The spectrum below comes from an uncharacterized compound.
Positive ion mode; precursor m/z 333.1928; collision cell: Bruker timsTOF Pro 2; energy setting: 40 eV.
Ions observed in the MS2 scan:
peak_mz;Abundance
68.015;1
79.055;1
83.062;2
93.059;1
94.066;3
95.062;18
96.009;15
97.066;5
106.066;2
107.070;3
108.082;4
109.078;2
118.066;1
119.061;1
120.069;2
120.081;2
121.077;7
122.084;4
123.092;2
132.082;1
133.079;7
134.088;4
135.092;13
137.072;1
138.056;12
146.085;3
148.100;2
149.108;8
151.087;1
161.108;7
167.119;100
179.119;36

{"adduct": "[M+H]+", "formula": "C17H24N4O3", "smiles": "CC(C)c1nocc1C(=O)NCC1CCCOC1c1ccnn1C"}
